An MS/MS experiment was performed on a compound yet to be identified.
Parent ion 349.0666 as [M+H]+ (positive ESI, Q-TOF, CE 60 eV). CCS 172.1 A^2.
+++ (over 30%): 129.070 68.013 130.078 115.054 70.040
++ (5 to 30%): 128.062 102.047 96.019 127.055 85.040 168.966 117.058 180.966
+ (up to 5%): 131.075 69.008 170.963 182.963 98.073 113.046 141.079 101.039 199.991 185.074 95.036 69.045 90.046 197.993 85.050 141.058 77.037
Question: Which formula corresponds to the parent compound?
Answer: C15H17BrN4O
Question: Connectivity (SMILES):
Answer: CCn1nncc1C(=O)NC1(c2ccccc2Br)CCC1
